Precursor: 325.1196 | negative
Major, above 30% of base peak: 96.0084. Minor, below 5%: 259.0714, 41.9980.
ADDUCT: [M-H]-
FORMULA: C18H18N2O4
FRAGMENTS: 259.0714 C13H11N2O4-, 96.0084 C4H2NO2-
RDBE: 11
SMILES: CCOc1ccc(C(=O)NN2C(=O)C3C4C=CC(C4)C3C2=O)cc1
INSTRUMENT: Orbitrap ID-X
COLLISION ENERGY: NCE 60
